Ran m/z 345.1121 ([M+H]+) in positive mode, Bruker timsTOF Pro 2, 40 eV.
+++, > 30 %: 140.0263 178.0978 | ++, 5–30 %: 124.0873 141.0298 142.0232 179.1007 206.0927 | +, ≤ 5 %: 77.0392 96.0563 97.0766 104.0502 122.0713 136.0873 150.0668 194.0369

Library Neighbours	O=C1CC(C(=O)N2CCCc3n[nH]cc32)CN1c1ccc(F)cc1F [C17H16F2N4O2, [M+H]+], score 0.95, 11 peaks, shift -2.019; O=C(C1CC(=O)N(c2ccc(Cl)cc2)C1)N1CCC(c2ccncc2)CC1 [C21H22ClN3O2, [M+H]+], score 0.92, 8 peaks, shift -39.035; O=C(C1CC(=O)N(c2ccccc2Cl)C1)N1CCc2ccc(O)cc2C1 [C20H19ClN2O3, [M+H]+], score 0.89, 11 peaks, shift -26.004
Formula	C17H17ClN4O2
Fragments	178.0978 C9H12N3O+; 140.0263 C7H7ClN+; 124.0873 C6H10N3+
Diagnostic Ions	77.0392 = phenyl
Groups	amide; lactam; benzene ring; pyrazole; aryl chloride
Smiles	O=C1CC(C(=O)N2CCCc3n[nH]cc32)CN1c1ccccc1Cl
Name	1-(2-chlorophenyl)-4-{2H,4H,5H,6H,7H-pyrazolo[4,3-b]pyridine-4-carbonyl}pyrrolidin-2-one
